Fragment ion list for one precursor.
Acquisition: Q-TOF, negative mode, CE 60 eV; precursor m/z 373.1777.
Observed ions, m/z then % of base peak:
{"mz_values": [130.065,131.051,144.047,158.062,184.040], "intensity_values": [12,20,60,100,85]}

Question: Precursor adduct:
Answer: [M+HCOO]-
Question: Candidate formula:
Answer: C19H24N2O3
Question: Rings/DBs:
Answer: 9
Question: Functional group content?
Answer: amide, alcohol, benzene ring, pyridine, pyrrolidine
Question: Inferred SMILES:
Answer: CCCC1(CO)CCN(C(=O)Cn2ccc(=O)c3ccccc32)C1
